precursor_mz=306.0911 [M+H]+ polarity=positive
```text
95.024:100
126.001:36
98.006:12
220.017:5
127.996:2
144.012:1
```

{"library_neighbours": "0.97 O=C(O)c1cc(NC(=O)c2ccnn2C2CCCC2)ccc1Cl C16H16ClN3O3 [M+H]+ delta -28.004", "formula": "C14H15N3O3S", "fragments": "220.017 C9H6N3O2S+; 126.001 C5H4NOS+; 98.006 C4H4NS+; 95.024 C4H3N2O+", "smiles": "C1(Cn2nccc2C(=O)Nc2cc(C(=O)O)cs2)CCC1", "instrument": "Bruker timsTOF Pro 2", "collision_energy": "40 eV", "ccs": "175.4"}
